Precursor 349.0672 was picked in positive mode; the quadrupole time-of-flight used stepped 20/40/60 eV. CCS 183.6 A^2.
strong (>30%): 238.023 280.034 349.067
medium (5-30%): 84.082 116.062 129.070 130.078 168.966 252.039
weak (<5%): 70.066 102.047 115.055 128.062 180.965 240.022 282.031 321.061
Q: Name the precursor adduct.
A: [M+H]+
Q: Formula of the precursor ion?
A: C15H18BrN4O+
Q: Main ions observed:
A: 280.034 C13H15BrNO+; 252.039 C12H15BrN+; 238.023 C11H13BrN+; 130.078 C10H10+; 84.082 C5H10N+
Q: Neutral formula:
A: C15H17BrN4O
Q: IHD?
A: 9
Q: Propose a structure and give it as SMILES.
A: O=C(Cn1ccnn1)N1CCC(c2cccc(Br)c2)CC1
